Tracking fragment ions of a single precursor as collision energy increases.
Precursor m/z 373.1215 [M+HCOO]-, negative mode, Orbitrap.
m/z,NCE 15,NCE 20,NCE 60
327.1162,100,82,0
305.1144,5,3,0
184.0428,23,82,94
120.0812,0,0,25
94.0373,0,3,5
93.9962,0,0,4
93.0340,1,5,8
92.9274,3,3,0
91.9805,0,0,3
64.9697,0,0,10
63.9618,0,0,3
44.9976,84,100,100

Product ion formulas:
327.1162 C18H19N2O2S-, 64.9697 HO2S-
Empirical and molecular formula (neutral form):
C18H20N2O2S
What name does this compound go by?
N-[2-(1H-indol-3-yl)ethyl]-N,4-dimethylbenzenesulfonamide
Tentative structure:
S(=O)(=O)(c1ccc(C)cc1)N(C)CCc1c[nH]c2ccccc12
